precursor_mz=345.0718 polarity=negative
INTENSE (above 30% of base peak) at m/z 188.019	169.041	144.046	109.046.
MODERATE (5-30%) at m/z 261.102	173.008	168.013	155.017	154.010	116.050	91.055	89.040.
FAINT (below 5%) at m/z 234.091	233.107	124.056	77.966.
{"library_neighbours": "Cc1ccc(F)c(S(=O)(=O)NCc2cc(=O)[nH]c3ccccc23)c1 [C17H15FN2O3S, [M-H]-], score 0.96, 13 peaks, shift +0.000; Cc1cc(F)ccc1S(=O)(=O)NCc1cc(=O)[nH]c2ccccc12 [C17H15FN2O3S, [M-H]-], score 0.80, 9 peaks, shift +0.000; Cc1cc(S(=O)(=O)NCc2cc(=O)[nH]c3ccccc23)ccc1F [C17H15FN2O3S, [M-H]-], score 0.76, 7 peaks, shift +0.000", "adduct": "[M-H]-", "neutral_mass": "346.0787", "candidate_formulas": "C17H12F6O (-0.5 ppm), C12H18F3O6P (-0.7 ppm), C17H15FN2O3S (+1.0 ppm), C11H15ClF4N4O2 (-8.4 ppm), C10H16F2N2O9 (-9.6 ppm); 111 CHNOPSFCl formulas within 10 ppm", "formula": "C17H15FN2O3S", "precursor_ion": "C17H14FN2O3S-", "fragments": "188.019 C7H7FNO2S-, 173.008 C7H6FO2S-, 168.013 C7H6NO2S-, 155.017 C7H7O2S-, 144.046 C9H6NO-, 116.050 C8H6N-, 109.046 C7H6F-, 89.040 C7H5-", "rdbe": "11", "smiles": "Cc1ccc(S(=O)(=O)NCc2cc(=O)[nH]c3ccccc23)c(F)c1", "instrument": "Bruker timsTOF Pro 2", "collision_energy": "40 eV", "ccs": "175.4"}
